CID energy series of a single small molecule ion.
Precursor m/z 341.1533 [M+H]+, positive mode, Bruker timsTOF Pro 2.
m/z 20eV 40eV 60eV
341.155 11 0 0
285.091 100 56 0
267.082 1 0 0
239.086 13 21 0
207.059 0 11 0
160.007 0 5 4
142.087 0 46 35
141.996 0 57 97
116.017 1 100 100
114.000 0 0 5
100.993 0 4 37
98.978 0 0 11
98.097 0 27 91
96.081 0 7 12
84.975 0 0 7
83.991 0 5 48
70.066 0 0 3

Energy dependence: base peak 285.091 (C12H17N2O4S+) at low CE -> 116.017 (C4H6NOS+) at high CE.
What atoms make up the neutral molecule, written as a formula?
C16H24N2O4S
Putative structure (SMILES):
N1(C(=O)c2cc(OC)ns2)CCCC(C)C1C(=O)OC(C)(C)C
